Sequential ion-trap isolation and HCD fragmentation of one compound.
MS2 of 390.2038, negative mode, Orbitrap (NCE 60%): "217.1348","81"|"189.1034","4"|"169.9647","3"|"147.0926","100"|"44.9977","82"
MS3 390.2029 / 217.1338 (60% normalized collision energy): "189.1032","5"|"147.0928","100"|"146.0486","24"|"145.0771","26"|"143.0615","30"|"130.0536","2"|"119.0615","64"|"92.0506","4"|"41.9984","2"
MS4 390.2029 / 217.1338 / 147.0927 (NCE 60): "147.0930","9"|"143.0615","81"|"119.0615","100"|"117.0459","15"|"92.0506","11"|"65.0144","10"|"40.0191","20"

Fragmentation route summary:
C20H28N3O5-, minus C7H11NO4 gives C13H17N2O-, minus C4H6O gives C9H11N2-
ADDUCT: [M+HCOO]-
FORMULA: C19H27N3O3
SMILES: CC(C)C(=O)N1CCCc2ccc(NC(=O)NCC3CCCO3)cc21
